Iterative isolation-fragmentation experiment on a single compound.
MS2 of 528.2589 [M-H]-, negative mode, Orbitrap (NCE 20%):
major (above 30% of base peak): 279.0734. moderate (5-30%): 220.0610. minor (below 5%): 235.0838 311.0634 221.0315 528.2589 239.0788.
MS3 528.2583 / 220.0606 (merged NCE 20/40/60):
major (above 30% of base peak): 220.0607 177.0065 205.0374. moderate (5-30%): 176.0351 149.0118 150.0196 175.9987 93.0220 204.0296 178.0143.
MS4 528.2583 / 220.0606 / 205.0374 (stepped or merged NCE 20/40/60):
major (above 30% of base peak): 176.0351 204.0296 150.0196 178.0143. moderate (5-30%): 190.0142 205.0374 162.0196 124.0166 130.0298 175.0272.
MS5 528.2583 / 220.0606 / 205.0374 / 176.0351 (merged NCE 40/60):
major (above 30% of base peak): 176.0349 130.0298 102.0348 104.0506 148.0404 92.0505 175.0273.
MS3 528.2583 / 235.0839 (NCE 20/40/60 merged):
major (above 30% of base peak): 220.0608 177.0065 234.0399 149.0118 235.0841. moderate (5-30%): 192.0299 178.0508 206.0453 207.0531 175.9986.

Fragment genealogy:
C29H38NO8-, minus C18H28O4 gives C11H10NO4-, minus CH3 gives C10H7NO4-, minus CHO gives C9H6NO3-
formula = C29H39NO8
smiles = COc1cc2c(c(O)c1OCC=C(C)CCC=C(C)CCC=C(C)C)CN(C(CCC(=O)O)C(=O)O)C2=O
